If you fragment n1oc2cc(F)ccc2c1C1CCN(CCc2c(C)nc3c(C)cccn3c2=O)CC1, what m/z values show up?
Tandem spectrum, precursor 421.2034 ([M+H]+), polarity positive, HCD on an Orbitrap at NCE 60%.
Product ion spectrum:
+++ [over 30%]: 133.0759 [C8H9N2+] 201.1026 [C12H13N2O+]. ++ [5 to 30%]: 110.0599. + [up to 5%]: 173.1078 [C11H13N2+].
